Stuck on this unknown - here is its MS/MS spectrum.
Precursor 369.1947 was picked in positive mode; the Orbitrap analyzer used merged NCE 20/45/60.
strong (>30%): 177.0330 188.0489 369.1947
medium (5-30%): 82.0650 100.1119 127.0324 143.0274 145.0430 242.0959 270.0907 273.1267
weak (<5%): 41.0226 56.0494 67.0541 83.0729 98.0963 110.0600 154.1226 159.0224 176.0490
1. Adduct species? [M+H]+
2. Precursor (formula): C17H29N4O3S+
3. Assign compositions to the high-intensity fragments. 242.0959 C10H16N3O2S+; 188.0489 C6H10N3O2S+; 100.1119 C6H14N+
4. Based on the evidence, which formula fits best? C17H28N4O3S
5. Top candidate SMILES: CCn1cnc(S(=O)(=O)N2CCC(C(=O)N3CCC(C)CC3)CC2)c1
